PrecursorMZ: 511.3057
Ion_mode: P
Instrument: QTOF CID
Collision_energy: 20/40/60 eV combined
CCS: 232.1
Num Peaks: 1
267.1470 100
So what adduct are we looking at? [2M+Na]+. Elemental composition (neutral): C15H20N2O.
